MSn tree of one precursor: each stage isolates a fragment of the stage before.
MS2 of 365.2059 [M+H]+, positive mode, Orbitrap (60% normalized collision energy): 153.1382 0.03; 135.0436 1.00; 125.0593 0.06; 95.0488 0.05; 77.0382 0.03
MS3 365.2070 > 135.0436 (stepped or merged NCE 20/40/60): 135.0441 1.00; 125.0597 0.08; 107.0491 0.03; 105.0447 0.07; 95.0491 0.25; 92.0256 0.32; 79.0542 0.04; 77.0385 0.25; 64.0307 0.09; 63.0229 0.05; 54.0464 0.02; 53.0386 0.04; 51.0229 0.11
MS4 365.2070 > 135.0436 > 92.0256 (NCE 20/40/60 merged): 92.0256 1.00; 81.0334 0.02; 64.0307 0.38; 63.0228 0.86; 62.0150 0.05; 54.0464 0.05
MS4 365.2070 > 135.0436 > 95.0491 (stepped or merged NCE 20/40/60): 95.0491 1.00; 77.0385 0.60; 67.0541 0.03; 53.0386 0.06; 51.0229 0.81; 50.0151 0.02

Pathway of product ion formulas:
C19H29N2O5+ -(C11H22N2O3)-> C8H7O2+ -(C2H3O)-> C6H4O+
C19H29N2O5+ -(C11H22N2O3)-> C8H7O2+ -(C2O)-> C6H7O+
1. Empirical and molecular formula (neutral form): C19H28N2O5
2. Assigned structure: COC(=O)C(CC(C)C)NC(=O)CCCNC(=O)c1ccc(OC)cc1
